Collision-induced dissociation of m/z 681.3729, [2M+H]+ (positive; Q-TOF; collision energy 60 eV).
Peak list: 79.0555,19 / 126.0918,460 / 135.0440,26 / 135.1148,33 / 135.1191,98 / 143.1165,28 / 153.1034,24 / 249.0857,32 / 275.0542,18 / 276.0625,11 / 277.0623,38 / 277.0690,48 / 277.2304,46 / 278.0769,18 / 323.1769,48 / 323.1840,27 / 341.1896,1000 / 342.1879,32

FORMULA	C17H28N2O3S
FRAGMENTS	341.1896 C17H29N2O3S+, 126.0918 C7H12NO+
RDBE	5
SMILES	CC1(C)C2CCC13CS(=O)(=O)N(CC1CCNC(=O)CC1)C3C2
